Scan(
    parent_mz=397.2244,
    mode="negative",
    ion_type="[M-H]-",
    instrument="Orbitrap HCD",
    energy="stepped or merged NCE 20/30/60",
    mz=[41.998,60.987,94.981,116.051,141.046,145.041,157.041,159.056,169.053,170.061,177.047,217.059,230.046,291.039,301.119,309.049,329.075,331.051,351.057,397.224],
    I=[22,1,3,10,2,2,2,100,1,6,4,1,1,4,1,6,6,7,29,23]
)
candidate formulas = C22H30N4O3 (-0.3 ppm), C14H32ClFN8O2 (-1.0 ppm), C16H31N8O2P (+2.3 ppm), C21H34O7 (+3.1 ppm); 30 CHNOPSFCl formulas within 5 ppm
formula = C22H30N4O3
fragments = 170.061 C11H8NO-; 159.056 C9H7N2O-; 116.051 C8H6N-; 41.998 CNO-
smiles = CC1(O)CCN(C2CCN(C(=O)CCNC(=O)c3cc4ccccc4[nH]3)CC2)C1
